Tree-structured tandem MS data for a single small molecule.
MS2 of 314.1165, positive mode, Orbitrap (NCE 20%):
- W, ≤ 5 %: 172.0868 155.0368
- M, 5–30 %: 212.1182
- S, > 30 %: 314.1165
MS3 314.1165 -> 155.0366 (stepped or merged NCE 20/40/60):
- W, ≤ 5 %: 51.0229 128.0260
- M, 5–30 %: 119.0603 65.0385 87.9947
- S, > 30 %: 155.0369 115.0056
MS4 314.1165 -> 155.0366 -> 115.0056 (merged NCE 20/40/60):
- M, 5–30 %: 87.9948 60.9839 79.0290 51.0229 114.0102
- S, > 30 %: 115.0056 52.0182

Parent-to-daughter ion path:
C16H17ClN5+ -(C9H9N3)-> C7H8ClN2+ -(C3H4)-> C4H4ClN2+
Adduct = [M+H]+
Formula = C16H16ClN5
Smiles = Cc1nc2ccccc2nc1N1CC(Cn2cc(Cl)cn2)C1
